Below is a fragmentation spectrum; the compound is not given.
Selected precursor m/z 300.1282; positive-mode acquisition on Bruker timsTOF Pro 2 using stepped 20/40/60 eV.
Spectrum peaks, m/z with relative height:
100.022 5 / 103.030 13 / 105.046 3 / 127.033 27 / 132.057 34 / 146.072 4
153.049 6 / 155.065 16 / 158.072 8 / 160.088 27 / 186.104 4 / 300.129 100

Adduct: [M+H]+
Precursor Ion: C15H18N5S+
Formula: C15H17N5S
Smiles: Cc1csc(N2CCCN(c3ccc(C#N)cn3)CC2)n1
Name: 6-[4-(4-methyl-1,3-thiazol-2-yl)-1,4-diazepan-1-yl]pyridine-3-carbonitrile
